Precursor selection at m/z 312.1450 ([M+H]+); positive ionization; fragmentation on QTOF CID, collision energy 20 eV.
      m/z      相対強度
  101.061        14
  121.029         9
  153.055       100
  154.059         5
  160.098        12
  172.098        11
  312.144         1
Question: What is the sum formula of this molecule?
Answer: C15H21NO6
Question: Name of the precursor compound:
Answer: methyl 5-({1-[2-(hydroxymethyl)oxolan-2-yl]-N-methylformamido}methyl)-2-methylfuran-3-carboxylate
Question: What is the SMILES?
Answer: COC(=O)c1cc(CN(C)C(=O)C2(CO)CCCO2)oc1C
